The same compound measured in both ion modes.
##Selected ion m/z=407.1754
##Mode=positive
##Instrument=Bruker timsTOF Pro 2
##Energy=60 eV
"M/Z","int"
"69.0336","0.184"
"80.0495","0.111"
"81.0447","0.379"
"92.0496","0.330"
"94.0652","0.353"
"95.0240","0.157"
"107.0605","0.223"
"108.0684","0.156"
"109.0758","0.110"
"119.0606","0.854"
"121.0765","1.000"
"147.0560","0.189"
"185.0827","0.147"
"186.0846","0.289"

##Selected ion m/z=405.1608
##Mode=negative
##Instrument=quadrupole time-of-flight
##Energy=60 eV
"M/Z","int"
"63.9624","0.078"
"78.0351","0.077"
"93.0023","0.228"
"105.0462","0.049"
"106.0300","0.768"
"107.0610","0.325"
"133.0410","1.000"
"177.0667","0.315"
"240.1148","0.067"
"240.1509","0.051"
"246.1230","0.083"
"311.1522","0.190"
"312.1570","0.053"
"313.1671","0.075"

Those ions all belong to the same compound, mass 406.1681 from 407.1754 as [M+H]+, 406.1681 from 405.1608 as [M-H]-.
Q: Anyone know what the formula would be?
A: C19H26N4O4S
Q: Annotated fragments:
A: from the [M+H]+ precursor, 121.0765 C7H9N2+, 119.0606 C7H7N2+, 94.0652 C6H8N+, 92.0496 C6H6N+, 81.0447 C4H5N2+
Q: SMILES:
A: CCS(=O)(=O)Nc1ccc(NC(=O)C2CCOC2c2ccnn2C(C)C)cc1
Q: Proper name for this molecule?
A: (2S,3S)-N-(4-ethanesulfonamidophenyl)-2-[1-(propan-2-yl)-1H-pyrazol-5-yl]oxolane-3-carboxamide
